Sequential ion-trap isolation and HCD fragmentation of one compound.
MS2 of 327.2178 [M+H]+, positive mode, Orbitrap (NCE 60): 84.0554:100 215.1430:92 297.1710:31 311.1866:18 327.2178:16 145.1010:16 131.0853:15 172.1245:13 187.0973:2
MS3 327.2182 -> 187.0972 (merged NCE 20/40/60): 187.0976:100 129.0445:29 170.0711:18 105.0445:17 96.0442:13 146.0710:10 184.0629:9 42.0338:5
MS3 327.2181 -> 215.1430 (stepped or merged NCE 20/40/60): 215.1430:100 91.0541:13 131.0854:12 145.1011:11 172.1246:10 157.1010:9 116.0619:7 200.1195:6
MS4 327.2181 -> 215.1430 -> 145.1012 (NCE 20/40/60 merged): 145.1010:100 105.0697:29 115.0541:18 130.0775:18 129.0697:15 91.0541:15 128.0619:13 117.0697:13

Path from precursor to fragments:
C19H27N4O+ -(C9H16O)-> C10H11N4+
C19H27N4O+ -(C4H8N4)-> C15H19O+ -(C4H6O)-> C11H13+
1. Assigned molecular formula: C19H26N4O
2. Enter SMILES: Cn1nncc1CNC(=O)c1ccc2c(c1)C(C)(C)CCC2(C)C
